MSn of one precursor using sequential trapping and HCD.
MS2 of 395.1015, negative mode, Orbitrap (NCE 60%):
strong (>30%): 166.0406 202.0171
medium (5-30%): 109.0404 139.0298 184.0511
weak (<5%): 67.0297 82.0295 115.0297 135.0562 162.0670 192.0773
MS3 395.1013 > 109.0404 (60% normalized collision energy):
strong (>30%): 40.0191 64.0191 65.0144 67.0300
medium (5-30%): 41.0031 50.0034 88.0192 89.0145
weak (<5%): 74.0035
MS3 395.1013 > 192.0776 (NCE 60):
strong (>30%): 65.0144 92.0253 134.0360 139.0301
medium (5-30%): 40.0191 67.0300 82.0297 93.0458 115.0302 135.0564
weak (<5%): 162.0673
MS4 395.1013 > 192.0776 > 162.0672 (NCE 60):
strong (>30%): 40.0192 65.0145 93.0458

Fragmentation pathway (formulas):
C19H16ClN6O2- -(C14H11ClN4O)-> C5H5N2O-
C19H16ClN6O2- -(C10H6ClN3)-> C9H10N3O2- -(CH2O)-> C8H8N3O-
ADDUCT	[M-H]-
FORMULA	C19H17ClN6O2
SMILES	CC(=O)c1cc(C(=O)NC(C)Cn2ccc(-c3ccc(C#N)c(Cl)c3)n2)[nH]n1
